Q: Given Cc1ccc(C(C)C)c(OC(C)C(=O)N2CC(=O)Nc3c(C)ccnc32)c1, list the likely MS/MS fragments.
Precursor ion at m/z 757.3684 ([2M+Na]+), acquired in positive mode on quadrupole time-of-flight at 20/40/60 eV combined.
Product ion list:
s > 30 %: m/z 390.1798
m 5–30 %: m/z 184.0489, 186.0641, 240.0749
CCS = 268.2
